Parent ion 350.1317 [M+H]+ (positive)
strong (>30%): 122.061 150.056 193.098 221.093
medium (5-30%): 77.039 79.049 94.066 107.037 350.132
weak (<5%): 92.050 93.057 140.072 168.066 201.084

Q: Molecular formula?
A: C17H17F2N3O3
Q: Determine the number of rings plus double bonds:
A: 10
Q: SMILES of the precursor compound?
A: COc1cccc(CC(=O)N(C)CC(=O)Nc2cc(F)cc(F)c2)n1
Q: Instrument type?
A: Bruker timsTOF Pro 2
Q: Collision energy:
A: stepped 20/40/60 eV
Q: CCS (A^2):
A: 181.4
